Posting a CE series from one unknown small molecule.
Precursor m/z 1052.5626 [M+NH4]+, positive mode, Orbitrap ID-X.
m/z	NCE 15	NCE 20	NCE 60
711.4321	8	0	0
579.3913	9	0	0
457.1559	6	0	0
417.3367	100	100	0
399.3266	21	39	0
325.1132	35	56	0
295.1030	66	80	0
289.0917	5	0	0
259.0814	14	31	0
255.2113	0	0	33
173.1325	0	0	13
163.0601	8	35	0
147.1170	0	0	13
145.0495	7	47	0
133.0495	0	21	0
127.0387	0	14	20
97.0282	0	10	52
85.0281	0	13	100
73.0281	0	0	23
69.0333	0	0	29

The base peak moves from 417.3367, C27H45O3+, at the lowest energy to 85.0281, C4H5O2+, at the highest.
FRAGMENTS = 417.3367 C27H45O3+, 399.3266 C27H43O2+, 255.2113 C19H27+, 173.1325 C13H17+, 163.0601 C6H11O5+, 147.1170 C11H15+, 145.0495 C6H9O4+, 133.0495 C5H9O4+
FORMULA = C50H82O22
NP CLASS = Terpenoids / Steroids / Spirostane steroids
SMILES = OC1C(OC2C(COC3OCC(O)C(O)C3O)OC(OC3C(CO)OC(OC4CCC5(C)C(CCC6C5CCC5(C)C6CC6OC7(CCC(C)CO7)C(C)C65)C4)C(O)C3O)C(O)C2O)OC(CO)C(O)C1O
REPORTED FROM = Asparagus filicinus
